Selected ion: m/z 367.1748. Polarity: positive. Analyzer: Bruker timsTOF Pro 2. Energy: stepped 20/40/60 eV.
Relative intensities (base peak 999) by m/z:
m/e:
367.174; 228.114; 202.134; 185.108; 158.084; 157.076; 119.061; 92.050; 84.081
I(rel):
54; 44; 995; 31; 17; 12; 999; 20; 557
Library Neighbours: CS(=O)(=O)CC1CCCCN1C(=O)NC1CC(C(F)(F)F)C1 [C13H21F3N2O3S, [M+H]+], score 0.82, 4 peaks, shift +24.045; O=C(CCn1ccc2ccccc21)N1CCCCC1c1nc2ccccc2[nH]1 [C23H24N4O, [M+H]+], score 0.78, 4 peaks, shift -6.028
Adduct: [M+H]+
Neutral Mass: 366.1667
Formula: C18H21F3N4O
Smiles: O=C(NC1CC(C(F)(F)F)C1)N1CCCCC1c1nc2ccccc2[nH]1
